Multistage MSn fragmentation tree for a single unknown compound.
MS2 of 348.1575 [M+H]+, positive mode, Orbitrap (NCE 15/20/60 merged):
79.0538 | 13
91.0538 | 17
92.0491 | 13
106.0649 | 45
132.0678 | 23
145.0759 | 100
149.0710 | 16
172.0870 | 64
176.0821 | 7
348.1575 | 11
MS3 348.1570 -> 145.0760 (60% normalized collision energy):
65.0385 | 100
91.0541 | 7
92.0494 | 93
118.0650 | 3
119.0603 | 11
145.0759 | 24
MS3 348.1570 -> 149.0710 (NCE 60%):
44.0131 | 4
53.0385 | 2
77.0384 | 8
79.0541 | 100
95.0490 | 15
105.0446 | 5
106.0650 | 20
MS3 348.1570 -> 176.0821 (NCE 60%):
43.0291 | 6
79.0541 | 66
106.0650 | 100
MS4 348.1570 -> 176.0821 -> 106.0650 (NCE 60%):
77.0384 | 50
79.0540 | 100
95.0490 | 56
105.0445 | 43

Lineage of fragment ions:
C18H18N7O+ -(C9H9N5O)-> C9H9N2+
1. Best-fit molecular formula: C18H17N7O
2. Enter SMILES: c1(C(C(=O)NCCc2nc3ccccc3[nH]2)n2cnnn2)ccccc1
